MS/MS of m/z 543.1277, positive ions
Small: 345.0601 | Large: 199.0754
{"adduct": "[M+H]+", "formula": "C30H22O10", "groups": "ketone; phenol; benzene ring", "name": "Chamaechromone", "smiles": "O=C(c1c(O)cc(O)cc1O)C(c1coc2cc(O)cc(O)c2c1=O)C(c1ccc(O)cc1)c1ccc(O)cc1", "instrument": "Orbitrap ID-X", "collision_energy": "NCE 15%"}
